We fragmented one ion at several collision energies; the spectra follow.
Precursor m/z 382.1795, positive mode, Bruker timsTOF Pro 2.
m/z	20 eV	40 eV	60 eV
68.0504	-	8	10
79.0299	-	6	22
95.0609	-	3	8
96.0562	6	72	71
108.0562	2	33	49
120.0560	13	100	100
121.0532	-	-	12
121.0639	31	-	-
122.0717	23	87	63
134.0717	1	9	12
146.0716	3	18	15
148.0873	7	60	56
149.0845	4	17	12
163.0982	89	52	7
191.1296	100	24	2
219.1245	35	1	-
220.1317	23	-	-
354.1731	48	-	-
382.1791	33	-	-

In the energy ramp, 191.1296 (C10H15N4+) starts as the base peak and 120.0560 (C6H6N3+) ends as it.
1. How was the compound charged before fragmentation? [M+H]+
2. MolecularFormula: C19H20FN7O
3. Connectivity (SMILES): c1ccnc(N2CCN(C(=O)C(C)n3cc(-c4ccccc4F)nn3)CC2)n1
